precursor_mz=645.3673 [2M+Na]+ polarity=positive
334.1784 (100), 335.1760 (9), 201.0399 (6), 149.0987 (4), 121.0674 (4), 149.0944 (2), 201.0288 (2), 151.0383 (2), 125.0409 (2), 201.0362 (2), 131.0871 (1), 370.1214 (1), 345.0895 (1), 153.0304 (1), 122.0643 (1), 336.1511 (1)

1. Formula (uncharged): C20H25NO2
2. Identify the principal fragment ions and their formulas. 334.1784 C20H25NNaO2+
3. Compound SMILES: CCOc1ccc(C(C)NC(=O)C(C)(C)c2ccccc2)cc1
4. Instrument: Bruker timsTOF Pro 2
5. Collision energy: 60 eV
6. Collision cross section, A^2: 253.7
